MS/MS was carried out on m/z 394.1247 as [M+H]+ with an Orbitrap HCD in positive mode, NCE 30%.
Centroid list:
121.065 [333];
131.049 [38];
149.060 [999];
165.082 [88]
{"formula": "C18H20FN3O4S", "fragments": "165.082 C9H10FN2+; 149.060 C9H9O2+; 131.049 C9H7O+; 121.065 C8H9O+", "smiles": "CCOc1ccccc1C(=O)NCCN1c2cc(F)ccc2N(C)S1(=O)=O"}
